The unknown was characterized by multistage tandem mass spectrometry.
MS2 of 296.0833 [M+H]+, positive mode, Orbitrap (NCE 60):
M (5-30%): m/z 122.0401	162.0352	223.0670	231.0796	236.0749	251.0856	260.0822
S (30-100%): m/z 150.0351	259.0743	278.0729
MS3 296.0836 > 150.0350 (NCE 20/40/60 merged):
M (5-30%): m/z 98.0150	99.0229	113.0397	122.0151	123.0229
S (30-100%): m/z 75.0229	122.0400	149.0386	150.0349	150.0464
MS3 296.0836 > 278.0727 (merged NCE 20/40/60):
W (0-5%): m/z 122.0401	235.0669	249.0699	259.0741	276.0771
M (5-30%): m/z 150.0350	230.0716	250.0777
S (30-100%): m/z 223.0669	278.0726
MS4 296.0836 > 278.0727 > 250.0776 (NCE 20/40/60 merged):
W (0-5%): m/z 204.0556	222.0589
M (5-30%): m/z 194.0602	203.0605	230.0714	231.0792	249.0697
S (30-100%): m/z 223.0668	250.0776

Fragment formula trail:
C16H11FN3O2+ -(C8H6N2O)-> C8H5FNO+
C16H11FN3O2+ -(H2O)-> C16H9FN3O+ -(CO)-> C15H9FN3+
Empirical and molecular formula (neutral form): C16H10FN3O2. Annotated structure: O=Nc1c(-c2c(O)[nH]c3ccc(F)cc23)[nH]c2ccccc12. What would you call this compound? 5'-fluoroindirubinoxime.
